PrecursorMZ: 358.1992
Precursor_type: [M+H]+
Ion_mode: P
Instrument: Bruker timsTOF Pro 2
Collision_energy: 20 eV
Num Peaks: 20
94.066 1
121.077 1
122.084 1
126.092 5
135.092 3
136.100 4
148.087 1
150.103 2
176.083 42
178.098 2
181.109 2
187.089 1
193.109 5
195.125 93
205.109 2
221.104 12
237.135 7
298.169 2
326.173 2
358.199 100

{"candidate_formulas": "C17H23N7O2 (+1.7 ppm), C10H28FN9S2 (+7.3 ppm), C14H33ClN3O3P (-8.1 ppm), C15H22F3N7 (+8.5 ppm); 43 CHNOPSFCl formulas within 10 ppm", "formula": "C17H23N7O2", "groups": "methoxy; tertiary amine; pyrrolidine; pyrazole", "smiles": "COC1CN(Cc2cc(-c3cnn(C)c3C)no2)CC1c1cn(C)nn1"}
